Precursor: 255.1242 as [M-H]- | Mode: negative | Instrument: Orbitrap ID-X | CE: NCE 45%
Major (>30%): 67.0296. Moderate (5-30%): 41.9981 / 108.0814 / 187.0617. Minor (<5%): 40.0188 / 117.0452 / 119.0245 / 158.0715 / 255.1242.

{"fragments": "187.0617 C9H7N4O-, 119.0245 C6H3N2O-, 67.0296 C3H3N2-, 41.9981 CNO-", "diagnostic_ions": "41.9981 = cyanate", "formula": "C14H16N4O", "smiles": "O=C(Nc1ccncc1)c1ccnn1C1CCCC1"}
